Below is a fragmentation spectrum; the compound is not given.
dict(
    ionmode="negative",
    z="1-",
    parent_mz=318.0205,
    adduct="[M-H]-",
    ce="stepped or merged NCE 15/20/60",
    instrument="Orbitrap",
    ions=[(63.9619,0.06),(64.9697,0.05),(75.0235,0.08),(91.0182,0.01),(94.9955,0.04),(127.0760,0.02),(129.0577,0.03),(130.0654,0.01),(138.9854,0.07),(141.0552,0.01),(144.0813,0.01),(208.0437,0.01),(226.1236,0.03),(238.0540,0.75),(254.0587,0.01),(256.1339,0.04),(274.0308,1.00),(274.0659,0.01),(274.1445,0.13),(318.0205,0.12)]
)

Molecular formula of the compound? C12H14ClNO5S
Identified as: 2-chloro-4-{[(3-methyloxetan-3-yl)methyl]sulfamoyl}benzoic acid
Output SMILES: CC1(CNS(=O)(=O)c2ccc(C(=O)O)c(Cl)c2)COC1
